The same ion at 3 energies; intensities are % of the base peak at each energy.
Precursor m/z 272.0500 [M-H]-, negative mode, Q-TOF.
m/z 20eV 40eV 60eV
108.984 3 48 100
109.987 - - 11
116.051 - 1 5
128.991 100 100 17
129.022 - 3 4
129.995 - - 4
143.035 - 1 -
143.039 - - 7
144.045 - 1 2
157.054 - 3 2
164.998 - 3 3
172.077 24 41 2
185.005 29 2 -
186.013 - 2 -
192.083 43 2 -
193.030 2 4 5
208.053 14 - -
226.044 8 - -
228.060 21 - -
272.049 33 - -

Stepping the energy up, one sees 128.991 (C6H3ClF-) lose its lead to 108.984 (C6H2Cl-).
{"formula": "C12H13ClFNO3", "smiles": "CCC(C(=O)O)N(C)C(=O)c1ccc(Cl)c(F)c1"}
